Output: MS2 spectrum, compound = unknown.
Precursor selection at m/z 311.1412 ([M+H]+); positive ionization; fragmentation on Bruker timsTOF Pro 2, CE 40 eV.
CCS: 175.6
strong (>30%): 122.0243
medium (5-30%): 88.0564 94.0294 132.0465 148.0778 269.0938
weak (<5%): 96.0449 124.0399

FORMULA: C15H19FN2O4
NAME: 2-[(2R,4R)-4-fluoro-1-[6-(propan-2-yloxy)pyridine-3-carbonyl]pyrrolidin-2-yl]acetic acid
SMILES: CC(C)Oc1ccc(C(=O)N2CC(F)CC2CC(=O)O)cn1
